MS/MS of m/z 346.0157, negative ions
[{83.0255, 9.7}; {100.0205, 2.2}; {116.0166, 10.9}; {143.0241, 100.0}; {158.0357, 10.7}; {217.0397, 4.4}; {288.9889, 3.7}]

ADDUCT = [M-H]-
FORMULA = C16H11Cl2N3O2
SMILES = Cc1nnc(-c2ccc(NC(=O)c3ccc(Cl)cc3Cl)cc2)o1
NAME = 2,4-dichloro-N-[4-(5-methyl-1,3,4-oxadiazol-2-yl)phenyl]benzamide
INSTRUMENT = Bruker timsTOF Pro 2
COLLISION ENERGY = 60 eV
CCS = 183.5
